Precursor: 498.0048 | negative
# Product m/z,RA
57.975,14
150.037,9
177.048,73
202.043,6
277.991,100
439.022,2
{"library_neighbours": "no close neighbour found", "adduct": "[M-H]-", "formula": "C21H18BrN5OS2", "rdbe": "15", "smiles": "N#Cc1c(NC(=S)NC(=O)c2ccc(Cn3cc(Br)cn3)cc2)sc2c1CCCC2", "instrument": "Orbitrap ID-X", "collision_energy": "NCE 20%"}
